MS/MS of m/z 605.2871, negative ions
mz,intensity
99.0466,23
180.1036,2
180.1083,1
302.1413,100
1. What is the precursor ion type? [2M-H]-
2. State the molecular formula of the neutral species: C14H22FNO5
3. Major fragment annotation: 302.1413 C14H21FNO5-, 99.0466 C5H7O2-
4. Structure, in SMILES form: O=C(OCCCF)N1CCCC(O)(C2(C(=O)O)CCC2)C1
5. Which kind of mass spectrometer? Bruker timsTOF Pro 2
6. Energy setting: stepped 20/40/60 eV
7. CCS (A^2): 234.8
